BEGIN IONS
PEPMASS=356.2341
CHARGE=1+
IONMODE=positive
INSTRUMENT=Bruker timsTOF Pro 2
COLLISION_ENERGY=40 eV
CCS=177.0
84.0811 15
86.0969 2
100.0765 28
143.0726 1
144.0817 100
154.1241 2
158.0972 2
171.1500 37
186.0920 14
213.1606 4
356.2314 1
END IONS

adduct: [M+H]+
formula: C21H29N3O2
smiles: Cc1ccc2[nH]cc(CCC(=O)N3CCC(CN4CCOCC4)C3)c2c1
